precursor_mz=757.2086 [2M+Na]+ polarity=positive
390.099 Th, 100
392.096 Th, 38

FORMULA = C20H18ClN3O2
INSTRUMENT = Bruker timsTOF Pro 2
COLLISION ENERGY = 20 eV
CCS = 275.4
